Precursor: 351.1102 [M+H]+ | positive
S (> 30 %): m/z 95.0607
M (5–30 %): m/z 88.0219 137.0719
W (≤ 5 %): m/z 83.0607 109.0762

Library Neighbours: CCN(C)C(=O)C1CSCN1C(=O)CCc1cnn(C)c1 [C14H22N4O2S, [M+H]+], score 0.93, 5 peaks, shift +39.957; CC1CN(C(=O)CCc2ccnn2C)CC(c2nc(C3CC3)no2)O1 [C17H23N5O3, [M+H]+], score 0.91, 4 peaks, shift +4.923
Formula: C13H17F3N4O2S
Precursor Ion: C13H18F3N4O2S+
Fragments: 95.0607 C5H7N2+, 88.0219 C3H6NS+
Smiles: Cn1cc(CCC(=O)N2CSCC2C(=O)NCC(F)(F)F)cn1
Instrument: Bruker timsTOF Pro 2
Collision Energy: 60 eV
Ccs: 171.8
